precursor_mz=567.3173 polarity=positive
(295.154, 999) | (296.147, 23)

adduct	[2M+Na]+
formula	C15H20N4O
instrument	Bruker timsTOF Pro 2
collision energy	40 eV
ccs	238.9
